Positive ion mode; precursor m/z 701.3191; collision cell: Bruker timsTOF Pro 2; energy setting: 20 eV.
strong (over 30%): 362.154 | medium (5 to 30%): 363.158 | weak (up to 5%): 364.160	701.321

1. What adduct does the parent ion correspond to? [2M+Na]+
2. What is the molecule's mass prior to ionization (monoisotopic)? 339.1646
3. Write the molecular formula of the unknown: C18H23F2NO3
4. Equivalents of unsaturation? 7
